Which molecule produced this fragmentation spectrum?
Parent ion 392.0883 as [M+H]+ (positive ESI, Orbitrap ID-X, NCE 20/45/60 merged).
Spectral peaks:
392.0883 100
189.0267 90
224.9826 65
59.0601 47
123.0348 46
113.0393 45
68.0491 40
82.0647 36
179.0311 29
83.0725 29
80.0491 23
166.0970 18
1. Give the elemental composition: C15H16F3N3O4S
2. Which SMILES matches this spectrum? c1cc(S(=O)(=O)N2CCCC(c3nc(C)no3)C2)ccc1OC(F)(F)F
3. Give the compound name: 3-(3-methyl-1,2,4-oxadiazol-5-yl)-1-[4-(trifluoromethoxy)benzenesulfonyl]piperidine
